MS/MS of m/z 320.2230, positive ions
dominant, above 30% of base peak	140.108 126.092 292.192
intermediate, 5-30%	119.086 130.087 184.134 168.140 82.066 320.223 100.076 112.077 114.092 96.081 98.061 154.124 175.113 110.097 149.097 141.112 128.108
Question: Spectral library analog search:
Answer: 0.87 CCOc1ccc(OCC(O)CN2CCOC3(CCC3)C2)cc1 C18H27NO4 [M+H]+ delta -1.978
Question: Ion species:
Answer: [M+H]+
Question: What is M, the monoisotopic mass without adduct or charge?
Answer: 319.2147
Question: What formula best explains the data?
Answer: C19H29NO3
Question: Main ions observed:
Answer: 292.192 C17H26NO3+, 140.108 C8H14NO+, 130.087 C6H12NO2+, 126.092 C7H12NO+, 119.086 C9H11+
Question: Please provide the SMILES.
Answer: Cc1ccc(C)c(OCC(O)CN2CCOC3(CCC3)C2)c1C
Question: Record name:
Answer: 1-{5-oxa-8-azaspiro[3.5]nonan-8-yl}-3-(2,3,6-trimethylphenoxy)propan-2-ol
Question: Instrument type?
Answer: Bruker timsTOF Pro 2
Question: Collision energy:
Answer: 40 eV
Question: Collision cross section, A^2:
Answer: 175.1
